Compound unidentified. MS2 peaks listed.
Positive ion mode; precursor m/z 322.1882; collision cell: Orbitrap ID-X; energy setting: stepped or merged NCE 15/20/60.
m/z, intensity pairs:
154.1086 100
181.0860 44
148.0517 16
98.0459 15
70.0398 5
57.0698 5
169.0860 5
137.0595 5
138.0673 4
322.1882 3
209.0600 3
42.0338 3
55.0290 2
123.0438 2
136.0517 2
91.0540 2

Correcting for [M+H]+, the parent compound comes out at 322.1882 - 1.0073 = 321.1809 Da.
5 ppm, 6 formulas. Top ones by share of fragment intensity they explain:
C12H24FN5O4 -1.0 ppm, 74%
C15H23N5O3 +2.6 ppm, 99%
C13H25F2N5S +3.3 ppm, 85%
A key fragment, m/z 137.0595, matches C8H9O2+ derived from C15H23N5O3 and has no counterpart in C13H25F2N5S.
Most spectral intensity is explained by C15H23N5O3; it sits at +2.6 ppm with RDBE 7.
Fragment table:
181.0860 C10H13O3+, loss of C5H11N5
169.0860 C9H13O3+, loss of C6H11N5
154.1086 C6H12N5+, loss of C9H12O3
98.0459 C2H4N5+, loss of C13H20O3
57.0698 C4H9+, loss of C11H15N5O3; butyl cation
Possible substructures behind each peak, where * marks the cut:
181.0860 *Cc1cc(OC)c(OC)c(OC)c1
169.0860 *c1cc(OC)c(OC)c(OC)c1
154.1086 *CNc1nnn(CCCC)n1
57.0698 *CCCC
Spectrum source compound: CCCCn1nnc(NCc2cc(OC)c(OC)c(OC)c2)n1, C15H23N5O3.
